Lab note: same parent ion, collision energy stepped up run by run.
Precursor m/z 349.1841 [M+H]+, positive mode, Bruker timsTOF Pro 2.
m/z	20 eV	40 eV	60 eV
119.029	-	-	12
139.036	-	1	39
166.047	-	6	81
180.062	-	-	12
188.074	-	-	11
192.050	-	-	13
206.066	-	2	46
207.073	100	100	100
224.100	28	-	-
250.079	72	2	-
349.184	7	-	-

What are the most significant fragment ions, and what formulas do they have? 250.079 C12H10F2N3O+, 224.100 C11H12F2N3+, 207.073 C11H9F2N2+, 206.066 C11H8F2N2+, 192.050 C10H6F2N2+, 188.074 C11H9FN2+. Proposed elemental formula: C18H22F2N4O. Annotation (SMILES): Cn1ccnc1C(NC(=O)NCC1CCCC1)c1ccc(F)c(F)c1.
